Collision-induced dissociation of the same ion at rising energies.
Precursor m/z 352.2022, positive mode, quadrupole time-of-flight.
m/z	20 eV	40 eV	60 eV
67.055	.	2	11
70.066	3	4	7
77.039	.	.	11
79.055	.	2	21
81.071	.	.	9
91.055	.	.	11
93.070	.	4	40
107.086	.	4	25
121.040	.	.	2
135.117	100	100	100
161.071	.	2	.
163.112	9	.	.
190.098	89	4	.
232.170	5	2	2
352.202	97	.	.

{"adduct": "[M+H]+", "fragments": "190.098 C10H12N3O+; 135.117 C10H15+; 107.086 C8H11+; 93.070 C7H9+; 79.055 C6H7+", "formula": "C21H25N3O2", "smiles": "N#Cc1ccc(OC2CCN(C(=O)C3C4CC5CC(C4)CC3C5)C2)nc1", "name": "6-{[1-(adamantane-2-carbonyl)pyrrolidin-3-yl]oxy}pyridine-3-carbonitrile"}
